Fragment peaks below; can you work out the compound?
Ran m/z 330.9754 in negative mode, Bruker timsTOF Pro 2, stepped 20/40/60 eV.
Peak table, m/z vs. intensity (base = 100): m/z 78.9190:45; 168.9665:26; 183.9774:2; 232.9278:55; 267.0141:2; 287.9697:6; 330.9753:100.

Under [M-H]-, neutral M equals 330.9754 + 1.0073 = 331.9827 Da.
Allowing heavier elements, C11H13BrN2O3S fits at -1.1 ppm (RDBE 6).
Interpreting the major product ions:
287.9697 C10H11BrNO2S-, loss of isocyanic acid (CHNO)
232.9278 C7H6BrO2S-, loss of C4H6N2O
168.9665 C7H6Br-, loss of C4H6N2O3S
78.9190 Br-, loss of C11H12N2O3S; bromide
Annotated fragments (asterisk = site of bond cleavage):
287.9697 *C1(NS(=O)(=O)c2ccc(Br)cc2C)CC1
232.9278 *S(=O)(=O)c1ccc(Br)cc1C
168.9665 *c1ccc(Br)cc1C
Annotation: Cc1cc(Br)ccc1S(=O)(=O)NC1(C(N)=O)CC1, C11H13BrN2O3S
